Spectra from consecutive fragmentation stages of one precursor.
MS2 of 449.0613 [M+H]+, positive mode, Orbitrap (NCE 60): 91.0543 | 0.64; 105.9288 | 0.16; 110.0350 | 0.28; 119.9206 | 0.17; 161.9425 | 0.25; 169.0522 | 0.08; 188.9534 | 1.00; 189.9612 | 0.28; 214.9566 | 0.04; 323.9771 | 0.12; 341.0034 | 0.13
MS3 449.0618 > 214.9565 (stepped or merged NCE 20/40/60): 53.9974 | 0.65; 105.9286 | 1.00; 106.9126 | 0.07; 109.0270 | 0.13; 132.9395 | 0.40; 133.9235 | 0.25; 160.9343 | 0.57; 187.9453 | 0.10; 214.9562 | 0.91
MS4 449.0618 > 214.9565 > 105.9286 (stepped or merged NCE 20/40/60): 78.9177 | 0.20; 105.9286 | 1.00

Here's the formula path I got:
C22H18BrN4O2+ -(C17H14O)-> C5H4BrN4O+
Question: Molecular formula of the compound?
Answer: C22H17BrN4O2
Question: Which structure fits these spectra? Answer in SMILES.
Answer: O=c1[nH]ncc(NN=Cc2c(OCc3ccccc3)ccc3ccccc23)c1Br
